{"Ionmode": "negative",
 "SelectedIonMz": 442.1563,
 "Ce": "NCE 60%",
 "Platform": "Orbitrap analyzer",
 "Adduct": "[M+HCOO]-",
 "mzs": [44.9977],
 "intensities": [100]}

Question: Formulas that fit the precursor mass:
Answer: C9H26ClF2N9O2S (-1.5 ppm), C20H23N5O2S (+2.1 ppm), C16H31NO6S2 (-3.0 ppm); 51 CHNOPSFCl formulas within 5 ppm
Question: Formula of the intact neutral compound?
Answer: C20H23N5O2S
Question: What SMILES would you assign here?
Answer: Cn1nc(C2CCCN(C(=O)NCc3cccs3)C2)n(-c2ccccc2)c1=O
